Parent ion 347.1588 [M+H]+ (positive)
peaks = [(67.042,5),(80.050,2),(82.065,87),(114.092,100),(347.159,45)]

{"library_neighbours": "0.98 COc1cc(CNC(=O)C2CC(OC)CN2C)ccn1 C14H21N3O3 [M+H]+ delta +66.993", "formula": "C16H21F3N2O3", "name": "(2S,4S)-4-methoxy-1-methyl-N-{2-[2-(trifluoromethyl)phenoxy]ethyl}pyrrolidine-2-carboxamide", "smiles": "COC1CC(C(=O)NCCOc2ccccc2C(F)(F)F)N(C)C1", "instrument": "Bruker timsTOF Pro 2", "collision_energy": "20/40/60 eV combined", "ccs": "175.7"}
